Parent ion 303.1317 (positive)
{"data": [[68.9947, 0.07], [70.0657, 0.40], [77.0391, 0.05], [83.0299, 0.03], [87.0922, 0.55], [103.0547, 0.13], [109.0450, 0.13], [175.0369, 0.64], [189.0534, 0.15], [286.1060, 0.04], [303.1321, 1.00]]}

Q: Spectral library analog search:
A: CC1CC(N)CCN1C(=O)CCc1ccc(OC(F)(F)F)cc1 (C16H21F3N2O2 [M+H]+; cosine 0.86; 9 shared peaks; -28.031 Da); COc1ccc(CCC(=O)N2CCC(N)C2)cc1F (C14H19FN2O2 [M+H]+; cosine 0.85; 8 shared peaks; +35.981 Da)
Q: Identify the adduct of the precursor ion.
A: [M+H]+
Q: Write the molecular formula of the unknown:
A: C14H17F3N2O2
Q: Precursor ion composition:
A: C14H18F3N2O2+
Q: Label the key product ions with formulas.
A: 286.1060 C14H15F3NO2+; 189.0534 C9H8F3O+; 175.0369 C8H6F3O+; 103.0547 C8H7+; 87.0922 C4H11N2+; 77.0391 C6H5+; 70.0657 C4H8N+; 68.9947 CF3+
Q: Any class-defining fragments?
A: 77.0391 = phenyl; 70.0657 = pyrrolinium (proline/pyrrolidine immonium)
Q: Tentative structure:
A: NC1CCN(C(=O)CCc2ccc(OC(F)(F)F)cc2)C1
Q: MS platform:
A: Bruker timsTOF Pro 2
Q: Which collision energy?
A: stepped 20/40/60 eV
Q: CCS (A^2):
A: 164.2
